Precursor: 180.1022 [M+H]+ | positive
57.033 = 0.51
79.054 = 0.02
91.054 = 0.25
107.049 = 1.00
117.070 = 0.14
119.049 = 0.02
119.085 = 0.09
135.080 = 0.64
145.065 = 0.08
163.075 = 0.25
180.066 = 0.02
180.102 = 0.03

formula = C10H13NO2
name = 2-amino-2-phenylbutanoic acid
smiles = CCC(N)(C(=O)O)c1ccccc1
instrument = Orbitrap ID-X
collision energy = 15% (normalized)
